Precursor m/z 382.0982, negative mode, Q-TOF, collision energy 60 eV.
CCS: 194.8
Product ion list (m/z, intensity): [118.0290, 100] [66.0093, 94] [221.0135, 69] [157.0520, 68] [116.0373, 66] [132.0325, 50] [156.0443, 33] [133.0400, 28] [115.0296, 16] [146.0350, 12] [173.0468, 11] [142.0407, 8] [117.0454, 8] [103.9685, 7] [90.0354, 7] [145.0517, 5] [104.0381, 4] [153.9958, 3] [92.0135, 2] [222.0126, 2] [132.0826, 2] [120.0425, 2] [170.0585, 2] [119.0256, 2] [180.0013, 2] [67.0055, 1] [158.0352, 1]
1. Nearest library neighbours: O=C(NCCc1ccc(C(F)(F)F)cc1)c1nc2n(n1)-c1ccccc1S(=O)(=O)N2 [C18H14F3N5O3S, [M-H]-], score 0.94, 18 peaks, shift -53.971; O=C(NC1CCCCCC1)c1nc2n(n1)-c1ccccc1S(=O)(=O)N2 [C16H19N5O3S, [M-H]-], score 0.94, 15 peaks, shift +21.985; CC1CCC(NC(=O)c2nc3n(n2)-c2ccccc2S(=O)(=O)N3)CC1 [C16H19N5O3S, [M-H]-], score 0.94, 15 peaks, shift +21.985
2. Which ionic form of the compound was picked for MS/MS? [M-H]-
3. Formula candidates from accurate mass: C18H17N5O3S (+0.7 ppm), C18H17F4N3S (-6.4 ppm), C13H21ClF2N5O2P (-9.1 ppm); 139 CHNOPSFCl formulas within 10 ppm
4. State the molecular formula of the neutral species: C18H17N5O3S
5. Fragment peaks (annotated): 221.0135 C8H5N4O2S-; 157.0520 C8H5N4-; 66.0093 C2N3-
6. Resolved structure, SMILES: CC(CNC(=O)c1nc2n(n1)-c1ccccc1S(=O)(=O)N2)c1ccccc1
